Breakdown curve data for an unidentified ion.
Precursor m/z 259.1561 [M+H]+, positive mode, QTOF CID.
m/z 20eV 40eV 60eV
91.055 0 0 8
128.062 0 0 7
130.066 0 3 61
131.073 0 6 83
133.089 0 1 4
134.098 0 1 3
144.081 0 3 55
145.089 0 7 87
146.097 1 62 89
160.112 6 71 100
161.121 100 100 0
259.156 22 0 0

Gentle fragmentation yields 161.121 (C11H15N+) as the main ion, while stronger fragmentation makes 160.112 (C11H14N+) the main ion.
Fragment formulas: 161.121 C11H15N+; 160.112 C11H14N+; 146.097 C10H12N+; 145.089 C10H11N+; 144.081 C10H10N+; 131.073 C9H9N+; 130.066 C9H8N+
What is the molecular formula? C14H18N4O
Deduced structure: Cc1ccc2c(c1C)N(Cc1nc(=O)[nH][nH]1)CCC2
